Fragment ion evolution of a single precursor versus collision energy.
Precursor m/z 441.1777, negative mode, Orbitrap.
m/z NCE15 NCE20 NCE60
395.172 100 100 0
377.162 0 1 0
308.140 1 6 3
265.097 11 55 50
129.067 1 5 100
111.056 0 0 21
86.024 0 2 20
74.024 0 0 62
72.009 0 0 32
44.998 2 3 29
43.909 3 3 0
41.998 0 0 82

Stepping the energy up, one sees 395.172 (C21H23N4O4-) lose its lead to 129.067 (C5H9N2O2-).
{"adduct": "[M+HCOO]-", "fragments": "395.172 C21H23N4O4-; 265.097 C16H13N2O2-; 129.067 C5H9N2O2-; 111.056 C5H7N2O-; 86.024 C3H4NO2-; 74.024 C2H4NO2-; 72.009 C2H2NO2-; 41.998 CNO-", "formula": "C21H24N4O4", "smiles": "Cc1ccc(C(=O)Nc2cccc(CNC(=O)N3CCOC(C(N)=O)C3)c2)cc1"}
